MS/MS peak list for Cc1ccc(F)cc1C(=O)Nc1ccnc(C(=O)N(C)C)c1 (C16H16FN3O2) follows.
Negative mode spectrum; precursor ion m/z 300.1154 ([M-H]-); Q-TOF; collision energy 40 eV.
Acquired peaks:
109.045:100[C7H6F-] 164.082:64[C8H10N3O-] 300.114:40[C16H15FN3O2-] 190.062:35[C9H8N3O2-] 89.039:18[C7H5-] 149.059:12 119.026:7[C6H3N2O-] 165.068:7 162.068:6 118.018:5 184.057:5 255.093:4
Ion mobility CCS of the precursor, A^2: 175.4
